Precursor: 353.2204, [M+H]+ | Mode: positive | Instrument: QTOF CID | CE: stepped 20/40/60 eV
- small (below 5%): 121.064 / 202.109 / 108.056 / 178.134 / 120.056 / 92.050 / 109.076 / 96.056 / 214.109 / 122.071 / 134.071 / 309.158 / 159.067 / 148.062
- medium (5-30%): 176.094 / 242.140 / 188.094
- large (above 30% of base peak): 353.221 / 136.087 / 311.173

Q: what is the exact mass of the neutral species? 352.2124
Which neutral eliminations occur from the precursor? C3H6 (propene) to 311.173
Determine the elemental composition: C18H24N8
Double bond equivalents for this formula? 11
Please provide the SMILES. CC(C)n1cnnc1C1CCCN(c2ncnc3c2ncn3C2CC2)C1
